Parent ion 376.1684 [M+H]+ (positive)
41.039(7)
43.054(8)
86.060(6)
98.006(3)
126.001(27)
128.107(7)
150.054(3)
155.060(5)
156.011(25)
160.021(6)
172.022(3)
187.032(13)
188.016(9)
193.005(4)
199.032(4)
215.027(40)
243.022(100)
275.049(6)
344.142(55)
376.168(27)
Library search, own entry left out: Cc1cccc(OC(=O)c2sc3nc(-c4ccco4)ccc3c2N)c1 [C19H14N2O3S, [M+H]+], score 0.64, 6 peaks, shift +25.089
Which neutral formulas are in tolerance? C19H25N3O3S (-1.4 ppm), C12H22FN9O2S (+2.7 ppm), C14H28F3N3OS2 (-3.9 ppm), C10H24F2N7O4P (+4.2 ppm), C16H26FN3O4S (-4.5 ppm); 42 CHNOPSFCl formulas within 5 ppm
Assigned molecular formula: C19H25N3O3S
Major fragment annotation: 344.142 C18H22N3O2S+, 243.022 C12H7N2O2S+, 215.027 C11H7N2OS+
Mass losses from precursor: CH4O (methanol) to 344.142
Propose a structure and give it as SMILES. N(CCC)(CCC)C(=O)c1ccc(NC(=O)c2scnc2COC)cc1
Instrument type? Orbitrap ID-X
Energy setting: NCE 20/30/60 merged
